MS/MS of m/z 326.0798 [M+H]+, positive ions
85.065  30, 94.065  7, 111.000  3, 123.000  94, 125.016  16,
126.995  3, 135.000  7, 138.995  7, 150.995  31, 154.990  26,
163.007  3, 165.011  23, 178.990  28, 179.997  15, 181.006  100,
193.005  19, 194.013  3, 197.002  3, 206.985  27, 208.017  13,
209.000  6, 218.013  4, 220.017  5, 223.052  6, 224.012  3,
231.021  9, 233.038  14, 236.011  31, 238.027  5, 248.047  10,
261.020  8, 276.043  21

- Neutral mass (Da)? 325.0717
- Formula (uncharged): C15H16ClNO5
- Tentative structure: COCC(C)(O)CNC(=O)c1cc(=O)c2cc(Cl)ccc2o1
- Instrument: Bruker timsTOF Pro 2
- CE: 40 eV
- CCS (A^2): 176.3
